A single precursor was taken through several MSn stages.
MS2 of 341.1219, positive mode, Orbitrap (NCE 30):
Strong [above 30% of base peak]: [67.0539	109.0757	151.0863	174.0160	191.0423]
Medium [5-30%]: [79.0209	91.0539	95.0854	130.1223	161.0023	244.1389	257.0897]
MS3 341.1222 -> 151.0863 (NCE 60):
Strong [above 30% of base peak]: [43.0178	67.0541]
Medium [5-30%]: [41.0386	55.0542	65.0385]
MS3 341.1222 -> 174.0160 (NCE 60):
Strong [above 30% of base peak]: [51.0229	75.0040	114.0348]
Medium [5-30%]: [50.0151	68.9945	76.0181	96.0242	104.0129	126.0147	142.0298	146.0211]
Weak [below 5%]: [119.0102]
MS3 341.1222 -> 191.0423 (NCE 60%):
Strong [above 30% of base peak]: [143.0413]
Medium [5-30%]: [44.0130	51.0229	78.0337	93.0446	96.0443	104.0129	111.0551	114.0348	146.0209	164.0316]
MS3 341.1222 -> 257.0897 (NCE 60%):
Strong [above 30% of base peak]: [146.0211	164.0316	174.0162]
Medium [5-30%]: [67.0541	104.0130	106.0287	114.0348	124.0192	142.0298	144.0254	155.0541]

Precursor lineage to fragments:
C15H16F3N4O2+ -(C7H5F3N2O)-> C8H11N2O+
C15H16F3N4O2+ -(C8H13N3O)-> C7H3F3NO+
C15H16F3N4O2+ -(C8H10N2O)-> C7H6F3N2O+
C15H16F3N4O2+ -(C3H4N2O)-> C12H12F3N2O+
What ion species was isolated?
[M+H]+
Write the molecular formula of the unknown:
C15H15F3N4O2
Annotation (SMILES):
Cc1nc(C2(NC(=O)c3ccc(C(F)(F)F)nc3)CCCC2)no1
